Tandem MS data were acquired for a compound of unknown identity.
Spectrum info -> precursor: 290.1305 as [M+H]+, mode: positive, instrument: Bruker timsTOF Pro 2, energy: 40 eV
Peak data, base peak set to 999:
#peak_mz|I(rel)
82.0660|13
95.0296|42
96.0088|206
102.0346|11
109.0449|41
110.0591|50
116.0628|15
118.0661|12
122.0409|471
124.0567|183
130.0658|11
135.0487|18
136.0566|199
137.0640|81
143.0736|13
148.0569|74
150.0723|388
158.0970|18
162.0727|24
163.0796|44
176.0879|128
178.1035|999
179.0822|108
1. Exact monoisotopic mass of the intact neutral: 289.1227
2. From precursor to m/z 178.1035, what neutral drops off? C4H4N2O2
3. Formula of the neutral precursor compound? C15H16FN3O2
4. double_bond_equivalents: 9
5. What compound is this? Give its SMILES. c1conc1C(=O)NC1CCCN(c2ccccc2F)C1
